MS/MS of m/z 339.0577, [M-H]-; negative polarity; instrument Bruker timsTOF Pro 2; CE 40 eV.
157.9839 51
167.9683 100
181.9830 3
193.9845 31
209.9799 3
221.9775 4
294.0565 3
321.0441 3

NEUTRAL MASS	340.0648
FORMULA	C15H17ClN2O3S
SMILES	Clc1ccc2c(c1)NC(=O)C(CC(=O)N1CCOCC1C)S2
